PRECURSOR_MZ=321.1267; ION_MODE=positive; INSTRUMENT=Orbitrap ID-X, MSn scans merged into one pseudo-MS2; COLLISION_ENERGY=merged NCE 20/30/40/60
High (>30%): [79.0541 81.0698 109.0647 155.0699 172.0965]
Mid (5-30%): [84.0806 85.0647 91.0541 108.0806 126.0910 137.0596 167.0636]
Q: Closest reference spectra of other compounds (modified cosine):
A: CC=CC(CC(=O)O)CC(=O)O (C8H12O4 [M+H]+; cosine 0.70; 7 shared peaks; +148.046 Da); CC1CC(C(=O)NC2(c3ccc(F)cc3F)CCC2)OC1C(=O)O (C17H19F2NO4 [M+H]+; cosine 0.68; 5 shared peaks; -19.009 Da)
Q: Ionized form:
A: [M+H]+
Q: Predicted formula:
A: C16H20N2O3S
Q: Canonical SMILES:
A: Cc1cccc(NC(=S)NC(=O)CC2CC(C)(C)OC2=O)c1
Q: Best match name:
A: N-[(5,5-dimethyl-2-oxotetrahydrofuran-3-yl)acetyl]-N'-(3-methylphenyl)thiourea
